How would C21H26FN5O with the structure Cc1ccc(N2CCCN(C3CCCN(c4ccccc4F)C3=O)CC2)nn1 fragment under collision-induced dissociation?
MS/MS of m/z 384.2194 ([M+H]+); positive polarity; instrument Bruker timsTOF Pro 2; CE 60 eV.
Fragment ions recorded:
mz=80.0501 int=44 | mz=82.0656 int=32 C5H8N+ | mz=93.0451 int=120 C5H5N2+ | mz=94.0525 int=54 | mz=95.0607 int=127 C5H7N2+ | mz=98.0967 int=36 C6H12N+ | mz=109.0762 int=66 C6H9N2+ | mz=110.0722 int=88 | mz=120.0556 int=52 C6H6N3+ | mz=121.0763 int=50 C7H9N2+ | mz=122.0404 int=156 C7H5FN+ | mz=122.0716 int=1000 C6H8N3+ | mz=124.0562 int=37 C7H7FN+ | mz=134.0716 int=67 C7H8N3+ | mz=136.0871 int=110 C7H10N3+ | mz=148.0871 int=440 C8H10N3+ | mz=150.1028 int=755 C8H12N3+ | mz=162.0715 int=89 C10H9FN+ | mz=164.0872 int=654 C10H11FN+ | mz=176.1187 int=250 C10H14N3+
CCS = 187.9
